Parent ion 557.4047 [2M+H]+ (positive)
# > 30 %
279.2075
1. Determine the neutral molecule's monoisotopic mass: 278.1994
2. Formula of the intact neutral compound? C16H26N2O2
3. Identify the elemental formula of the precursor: C32H53N4O4+
4. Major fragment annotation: 279.2075 C16H27N2O2+
5. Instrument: Bruker timsTOF Pro 2
6. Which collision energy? 20 eV
7. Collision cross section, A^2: 243.9
